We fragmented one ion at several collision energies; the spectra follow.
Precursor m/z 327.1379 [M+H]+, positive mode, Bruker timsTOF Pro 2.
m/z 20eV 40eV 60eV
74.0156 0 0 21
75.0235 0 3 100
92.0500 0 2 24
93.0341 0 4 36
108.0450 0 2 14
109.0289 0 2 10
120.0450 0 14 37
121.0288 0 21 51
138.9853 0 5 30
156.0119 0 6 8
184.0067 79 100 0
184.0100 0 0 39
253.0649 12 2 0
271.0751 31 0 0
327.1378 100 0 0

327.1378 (C15H23N2O4S+) dominates at low energy and 75.0235 (C6H3+) at high energy.
- What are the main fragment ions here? 271.0751 C11H15N2O4S+, 253.0649 C11H13N2O3S+, 184.0067 C7H6NO3S+, 138.9853 C6H3O2S+, 120.0450 C7H6NO+, 109.0289 C6H5O2+, 108.0450 C6H6NO+, 92.0500 C6H6N+
- Molecular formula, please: C15H22N2O4S
- Structure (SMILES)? CC(C)COC1CCN(C(=O)c2ccc(S(N)(=O)=O)cc2)C1
